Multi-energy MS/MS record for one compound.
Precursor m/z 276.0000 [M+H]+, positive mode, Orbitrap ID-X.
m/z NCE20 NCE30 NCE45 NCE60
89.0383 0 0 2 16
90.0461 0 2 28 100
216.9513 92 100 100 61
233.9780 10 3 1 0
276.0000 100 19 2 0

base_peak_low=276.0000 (C8H11IN3+); base_peak_high=90.0461 (C7H6+)
Which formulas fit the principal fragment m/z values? 216.9513 C7H6I+, 90.0461 C7H6+, 89.0383 C7H5+. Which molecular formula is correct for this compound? C8H10IN3. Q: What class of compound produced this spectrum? Halobenzenes. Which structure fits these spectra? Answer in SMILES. NC(N)=NCc1cccc(I)c1. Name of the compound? Iobenguane.
